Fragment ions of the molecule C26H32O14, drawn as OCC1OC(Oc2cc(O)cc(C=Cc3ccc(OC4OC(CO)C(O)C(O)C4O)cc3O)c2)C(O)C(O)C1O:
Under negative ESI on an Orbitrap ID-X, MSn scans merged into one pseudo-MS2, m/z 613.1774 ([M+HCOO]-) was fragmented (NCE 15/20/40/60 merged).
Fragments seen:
157.0652	3
159.0445	6	C10H7O2-
173.0598	3	C11H9O2-
175.0757	14
181.0651	7	C13H9O-
185.0236	4	C11H5O3-
199.0758	18	C13H11O2-
201.0549	10	C12H9O3-
225.0549	21	C14H9O3-
243.0656	100	C14H11O4-
405.1192	10	C20H21O9-
567.1726	16
